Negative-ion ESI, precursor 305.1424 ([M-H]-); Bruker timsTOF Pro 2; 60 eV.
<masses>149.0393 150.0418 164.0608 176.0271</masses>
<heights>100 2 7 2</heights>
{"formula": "C15H19FN4O2", "precursor_ion": "C15H18FN4O2-", "smiles": "CCN1CCOCC1C(=O)Nc1nc2cc(F)ccc2n1C"}
